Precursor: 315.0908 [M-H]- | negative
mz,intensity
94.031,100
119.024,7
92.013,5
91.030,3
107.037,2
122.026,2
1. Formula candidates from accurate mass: C17H17ClN2O2 (+0.7 ppm), C12H14F2N4O4 (-0.7 ppm), C11H21FO7S (-3.6 ppm), C10H22ClFN4S2 (+7.1 ppm), C13H13ClN8 (+9.2 ppm); 61 CHNOPSFCl formulas within 10 ppm
2. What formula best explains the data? C17H17ClN2O2
3. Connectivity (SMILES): O=C(c1cccnc1O)N1CCCC1Cc1ccccc1Cl
4. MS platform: Bruker timsTOF Pro 2
5. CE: 60 eV
6. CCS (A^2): 171.6
